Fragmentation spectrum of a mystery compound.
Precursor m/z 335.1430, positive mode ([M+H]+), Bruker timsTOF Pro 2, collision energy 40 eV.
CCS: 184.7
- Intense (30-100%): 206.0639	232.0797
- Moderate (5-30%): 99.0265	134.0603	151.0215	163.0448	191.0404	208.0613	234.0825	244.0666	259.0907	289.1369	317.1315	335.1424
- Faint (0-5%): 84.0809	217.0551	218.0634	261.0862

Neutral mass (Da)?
334.1351
Precursor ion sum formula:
C17H23N2O3S+
Annotated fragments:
259.0907 C14H15N2OS+; 232.0797 C13H14NOS+; 206.0639 C11H12NOS+
What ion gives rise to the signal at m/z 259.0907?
C14H15N2OS+
Proposed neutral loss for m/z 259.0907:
C3H8O2
Which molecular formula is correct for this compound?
C17H22N2O3S
Count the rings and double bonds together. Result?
8
Substructures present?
amide; alcohol; methoxy; benzene ring; thiazole
Suggested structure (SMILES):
COc1ccc(-c2nc(C)c(C(C)NC(=O)C(C)(C)O)s2)cc1
